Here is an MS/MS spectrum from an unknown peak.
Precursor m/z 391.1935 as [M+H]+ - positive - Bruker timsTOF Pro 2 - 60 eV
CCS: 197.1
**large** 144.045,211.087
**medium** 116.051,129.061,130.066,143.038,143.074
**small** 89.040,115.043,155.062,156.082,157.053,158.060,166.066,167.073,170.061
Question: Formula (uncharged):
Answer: C23H23FN4O
Question: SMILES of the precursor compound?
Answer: N#CCCCn1cc(C(=O)N2CCN(c3ccc(F)cc3)CC2)c2ccccc21
